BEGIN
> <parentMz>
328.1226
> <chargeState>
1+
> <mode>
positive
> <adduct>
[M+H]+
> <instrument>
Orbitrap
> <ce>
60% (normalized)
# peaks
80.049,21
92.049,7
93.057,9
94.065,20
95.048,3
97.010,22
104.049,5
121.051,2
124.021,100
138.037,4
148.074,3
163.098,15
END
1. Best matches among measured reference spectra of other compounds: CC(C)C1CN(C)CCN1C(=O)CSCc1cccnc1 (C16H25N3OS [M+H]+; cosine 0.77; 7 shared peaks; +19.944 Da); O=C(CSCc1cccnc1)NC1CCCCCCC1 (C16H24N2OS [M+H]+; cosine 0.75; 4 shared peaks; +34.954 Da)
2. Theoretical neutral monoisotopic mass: 327.1154
3. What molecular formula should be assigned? C16H17N5OS
4. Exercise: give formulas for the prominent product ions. 163.098 C8H11N4+; 104.049 C7H6N+; 94.065 C6H8N+; 93.057 C6H7N+; 92.049 C6H6N+
5. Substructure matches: amide; thioether; benzene ring
6. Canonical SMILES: CC(C)c1nnc2ccc(SCC(=O)Nc3ccccc3)nn12
